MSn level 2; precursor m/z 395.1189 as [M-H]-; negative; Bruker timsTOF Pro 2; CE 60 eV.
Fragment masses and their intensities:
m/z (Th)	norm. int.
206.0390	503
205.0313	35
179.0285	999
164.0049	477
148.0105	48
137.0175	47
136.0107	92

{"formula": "C20H20N4O3S", "smiles": "CC(=O)Nc1ccc2nc(NC(=O)CCNC(=O)Cc3ccccc3)sc2c1"}
